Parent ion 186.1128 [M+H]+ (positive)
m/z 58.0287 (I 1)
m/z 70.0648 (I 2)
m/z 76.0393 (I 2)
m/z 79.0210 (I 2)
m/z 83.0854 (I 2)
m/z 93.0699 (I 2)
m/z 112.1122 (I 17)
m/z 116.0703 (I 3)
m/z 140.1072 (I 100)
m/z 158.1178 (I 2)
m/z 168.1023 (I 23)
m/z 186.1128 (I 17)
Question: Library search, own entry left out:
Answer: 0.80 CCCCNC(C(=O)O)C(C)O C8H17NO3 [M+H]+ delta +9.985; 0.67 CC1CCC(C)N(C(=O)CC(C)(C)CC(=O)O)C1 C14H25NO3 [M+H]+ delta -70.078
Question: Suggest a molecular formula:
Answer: C9H15NO3
Question: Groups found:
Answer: carboxylic acid; lactam
Question: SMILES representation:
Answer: O=C(O)CN1CCCCCCC1=O
Question: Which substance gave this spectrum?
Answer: 2-(2-oxoazocan-1-yl)acetic acid
Question: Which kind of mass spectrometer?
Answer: Orbitrap ID-X
Question: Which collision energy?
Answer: NCE 20%
